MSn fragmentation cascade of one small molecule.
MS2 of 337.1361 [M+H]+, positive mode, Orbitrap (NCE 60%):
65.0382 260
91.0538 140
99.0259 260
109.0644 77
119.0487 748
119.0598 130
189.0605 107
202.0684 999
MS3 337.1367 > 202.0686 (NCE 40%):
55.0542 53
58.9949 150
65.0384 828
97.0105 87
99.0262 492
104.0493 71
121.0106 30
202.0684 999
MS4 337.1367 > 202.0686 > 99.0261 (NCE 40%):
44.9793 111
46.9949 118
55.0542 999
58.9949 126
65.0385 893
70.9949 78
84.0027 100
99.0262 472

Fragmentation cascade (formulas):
C20H21N2OS+ -(C8H9NO)-> C12H12NS+
1. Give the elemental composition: C20H20N2OS
2. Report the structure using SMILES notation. Cc1ccc(C(=O)NCCc2sc(-c3ccccc3)nc2C)cc1
3. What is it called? 4-methyl-N-[2-(4-methyl-2-phenyl-1,3-thiazol-5-yl)ethyl]benzamide
